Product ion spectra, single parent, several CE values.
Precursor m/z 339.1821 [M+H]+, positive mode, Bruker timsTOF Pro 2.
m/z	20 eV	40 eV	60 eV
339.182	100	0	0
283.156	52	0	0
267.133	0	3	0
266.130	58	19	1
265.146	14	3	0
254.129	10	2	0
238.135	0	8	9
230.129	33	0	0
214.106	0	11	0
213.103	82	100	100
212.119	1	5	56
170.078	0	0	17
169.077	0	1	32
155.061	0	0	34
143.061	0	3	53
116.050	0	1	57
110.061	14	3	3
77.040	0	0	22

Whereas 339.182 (C19H23N4O2+) is the most intense fragment under gentle conditions, 213.103 (C13H13N2O+) prevails under harsh ones.
What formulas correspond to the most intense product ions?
283.156 C16H19N4O+; 265.146 C16H17N4+; 230.129 C13H16N3O+; 213.103 C13H13N2O+; 212.119 C13H14N3+; 169.077 C11H9N2+; 155.061 C10H7N2+; 143.061 C9H7N2+
Molecular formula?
C19H22N4O2
Candidate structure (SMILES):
CCc1ncc(CNC(=O)c2cc(C(C)C)n(-c3ccccc3)n2)o1
